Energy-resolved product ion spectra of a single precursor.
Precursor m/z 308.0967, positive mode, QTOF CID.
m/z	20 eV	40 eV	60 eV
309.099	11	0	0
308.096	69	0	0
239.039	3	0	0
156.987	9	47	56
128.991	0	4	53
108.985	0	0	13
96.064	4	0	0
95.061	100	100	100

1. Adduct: [M+H]+
2. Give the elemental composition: C15H15ClFN3O
3. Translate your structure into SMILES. Cn1ccnc1CN(C(=O)c1ccc(Cl)cc1F)C1CC1
